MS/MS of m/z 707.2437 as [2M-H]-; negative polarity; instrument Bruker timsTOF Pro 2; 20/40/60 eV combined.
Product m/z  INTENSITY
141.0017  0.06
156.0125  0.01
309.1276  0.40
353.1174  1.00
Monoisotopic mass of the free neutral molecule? 354.1249. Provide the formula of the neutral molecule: C16H22N2O5S. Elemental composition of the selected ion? C32H43N4O10S2-. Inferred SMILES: CC1CCCCN(C(=O)CNS(=O)(=O)c2ccc(C(=O)O)cc2)C1.
